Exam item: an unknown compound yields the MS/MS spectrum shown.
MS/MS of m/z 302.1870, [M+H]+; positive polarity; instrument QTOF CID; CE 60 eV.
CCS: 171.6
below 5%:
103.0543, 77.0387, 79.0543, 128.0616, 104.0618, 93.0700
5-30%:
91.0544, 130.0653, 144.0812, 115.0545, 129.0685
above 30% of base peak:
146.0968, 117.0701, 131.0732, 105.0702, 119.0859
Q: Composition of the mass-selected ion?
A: C17H24N3O2+
Q: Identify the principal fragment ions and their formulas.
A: 146.0968 C10H12N+; 131.0732 C9H9N+; 119.0859 C9H11+; 117.0701 C9H9+; 105.0702 C8H9+
Q: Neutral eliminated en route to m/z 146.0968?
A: C7H12N2O2
Q: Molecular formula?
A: C17H23N3O2
Q: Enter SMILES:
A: NC(=O)C1CCN(C(=O)CN2CCc3ccccc3C2)CC1
